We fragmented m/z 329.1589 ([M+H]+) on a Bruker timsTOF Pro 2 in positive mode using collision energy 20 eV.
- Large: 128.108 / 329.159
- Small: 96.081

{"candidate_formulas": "C11H25ClN4O5 (+0.8 ppm), C15H19F3N4O (+1.6 ppm), C14H21FN4O4 (-9.3 ppm); 46 CHNOPSFCl formulas within 10 ppm", "formula": "C15H19F3N4O", "fragments": "128.108 C7H14NO+, 96.081 C6H10N+", "groups": "methoxy; tertiary amine; nitrile; pyridine; pyrrolidine; trifluoromethyl", "smiles": "c1(C(F)(F)F)ccc(C#N)c(N(C)CC2CC(OC)CN2C)n1"}
